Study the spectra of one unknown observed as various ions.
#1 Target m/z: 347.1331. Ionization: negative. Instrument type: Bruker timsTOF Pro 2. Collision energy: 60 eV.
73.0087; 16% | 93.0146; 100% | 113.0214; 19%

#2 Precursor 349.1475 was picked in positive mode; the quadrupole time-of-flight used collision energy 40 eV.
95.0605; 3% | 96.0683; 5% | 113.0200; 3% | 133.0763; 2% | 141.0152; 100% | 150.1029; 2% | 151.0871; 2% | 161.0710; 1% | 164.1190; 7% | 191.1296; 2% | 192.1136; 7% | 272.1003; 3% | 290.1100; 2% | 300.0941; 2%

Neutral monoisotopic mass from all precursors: 348.1404 from 347.1331 as [M-H]-, 348.1402 from 349.1475 as [M+H]+.
From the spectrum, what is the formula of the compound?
C17H18F2N4O2
For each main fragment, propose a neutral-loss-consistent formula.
from the [M+H]+ precursor, 272.1003 C15H12F2N3+; 192.1136 C10H14N3O+; 141.0152 C7H3F2O+; 113.0200 C6H3F2+; 96.0683 C5H8N2+
Canonical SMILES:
c1ccc(F)c(C(=O)NC2CCC(=O)N(C)C2c2ccnn2C)c1F
Substance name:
rac-2,6-difluoro-N-[(2R,3R)-1-methyl-2-(1-methyl-1H-pyrazol-5-yl)-6-oxopiperidin-3-yl]benzamide
